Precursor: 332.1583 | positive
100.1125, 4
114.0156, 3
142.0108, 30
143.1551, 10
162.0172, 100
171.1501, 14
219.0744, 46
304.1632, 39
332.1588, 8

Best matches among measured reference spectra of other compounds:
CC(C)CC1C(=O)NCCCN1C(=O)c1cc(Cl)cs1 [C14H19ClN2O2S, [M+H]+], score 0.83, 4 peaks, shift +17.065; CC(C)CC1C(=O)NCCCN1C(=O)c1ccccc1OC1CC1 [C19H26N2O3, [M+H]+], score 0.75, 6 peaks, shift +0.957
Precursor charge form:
[M+H]+
Formula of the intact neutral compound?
C15H20F3N3O2
The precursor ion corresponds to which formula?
C15H21F3N3O2+
What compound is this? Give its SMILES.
CC(C)CC1C(=O)NCCCN1C(=O)c1c[nH]c(C(F)(F)F)c1
Instrument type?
Bruker timsTOF Pro 2
Energy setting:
20/40/60 eV combined
CCS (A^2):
175.4
